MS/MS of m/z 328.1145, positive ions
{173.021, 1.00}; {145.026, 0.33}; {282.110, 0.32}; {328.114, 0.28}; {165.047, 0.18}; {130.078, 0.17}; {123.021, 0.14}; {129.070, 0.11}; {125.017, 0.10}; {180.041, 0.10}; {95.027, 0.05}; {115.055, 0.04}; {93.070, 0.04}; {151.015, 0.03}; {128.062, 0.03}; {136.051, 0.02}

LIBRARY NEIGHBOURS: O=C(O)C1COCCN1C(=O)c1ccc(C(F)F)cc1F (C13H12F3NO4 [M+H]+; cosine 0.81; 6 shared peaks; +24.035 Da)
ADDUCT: [M+H]+
CANDIDATE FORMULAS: C16H16F3NO3 (-3.1 ppm), C16H22ClNO2S (+3.8 ppm), C8H18ClF4N5O2 (-3.9 ppm), C11H14FN7O4 (-5.8 ppm); 56 CHNOPSFCl formulas within 10 ppm
FORMULA: C16H16F3NO3
FRAGMENTS: 125.017 C7H3F2+; 95.027 C6H4F+
SMILES: FC(F)c1ccc(C(=O)N2CCC3(C(=O)O)CCCC23)c(F)c1
INSTRUMENT: Bruker timsTOF Pro 2
COLLISION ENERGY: stepped 20/40/60 eV
CCS: 172.3
